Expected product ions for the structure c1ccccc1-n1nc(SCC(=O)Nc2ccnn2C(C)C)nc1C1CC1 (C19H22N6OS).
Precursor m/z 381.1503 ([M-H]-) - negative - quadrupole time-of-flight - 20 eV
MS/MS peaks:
ABUNDANT [30-100%]: 381.1495 [C19H21N6OS-] 307.1675 216.0602 [C11H10N3S-]
LESS ABUNDANT [5-30%]: 200.0827
CCS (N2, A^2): 199.6
